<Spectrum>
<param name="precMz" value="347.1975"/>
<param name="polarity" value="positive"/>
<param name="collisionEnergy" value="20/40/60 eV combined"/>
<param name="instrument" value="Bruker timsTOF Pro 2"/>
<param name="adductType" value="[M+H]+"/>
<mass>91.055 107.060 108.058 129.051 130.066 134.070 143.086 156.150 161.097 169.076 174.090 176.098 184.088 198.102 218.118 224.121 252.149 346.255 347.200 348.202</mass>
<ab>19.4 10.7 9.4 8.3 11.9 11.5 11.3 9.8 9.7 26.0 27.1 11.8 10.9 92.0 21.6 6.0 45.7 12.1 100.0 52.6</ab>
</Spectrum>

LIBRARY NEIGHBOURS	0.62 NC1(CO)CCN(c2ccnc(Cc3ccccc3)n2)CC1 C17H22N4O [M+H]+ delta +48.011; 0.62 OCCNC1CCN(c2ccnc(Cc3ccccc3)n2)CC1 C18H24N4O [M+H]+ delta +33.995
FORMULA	C20H22N6
RDBE	13
SMILES	c1ccc(Cc2nccc(N3CCC(Nc4cccnn4)CC3)n2)cc1
